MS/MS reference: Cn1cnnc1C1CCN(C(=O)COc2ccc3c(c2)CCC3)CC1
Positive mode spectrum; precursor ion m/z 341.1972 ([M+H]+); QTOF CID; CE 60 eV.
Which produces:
large: 110.072 [C5H8N3+]. medium: 82.065 [C5H8N+]	84.056 [C3H6N3+]	91.055 [C7H7+]	96.081 [C6H10N+]	115.055 [C9H7+]	117.071 [C9H9+]. small: 150.104 [C8H12N3+].
